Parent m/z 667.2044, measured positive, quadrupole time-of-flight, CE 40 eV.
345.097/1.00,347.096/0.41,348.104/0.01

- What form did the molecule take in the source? [2M+Na]+
- Neutral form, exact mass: 322.1084
- Best-fit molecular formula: C16H19ClN2O3
